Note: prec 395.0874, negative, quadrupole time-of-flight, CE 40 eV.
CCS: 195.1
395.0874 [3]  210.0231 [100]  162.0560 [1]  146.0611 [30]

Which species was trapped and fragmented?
[M-H]-
Formula:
C18H18F2N2O4S
Elemental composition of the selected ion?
C18H17F2N2O4S-
Peak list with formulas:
210.0231 C9H8NO3S-, 146.0611 C9H8NO-
Structure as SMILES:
COCC(NS(=O)(=O)c1ccc2c(c1)C(=O)NCC2)c1ccc(F)c(F)c1
